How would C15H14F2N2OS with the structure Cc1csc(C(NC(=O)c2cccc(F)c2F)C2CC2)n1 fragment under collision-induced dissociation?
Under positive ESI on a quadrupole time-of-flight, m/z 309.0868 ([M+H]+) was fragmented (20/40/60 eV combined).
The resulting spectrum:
112.0220 5 C5H6NS+
113.0271 4
118.0655 2
119.0732 2
137.0297 32 C7H7NS+
141.0161 3
150.0375 26 C8H8NS+
152.0532 100 C8H10NS+
309.0872 3 C15H15F2N2OS+
Ion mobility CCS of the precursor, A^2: 167.2
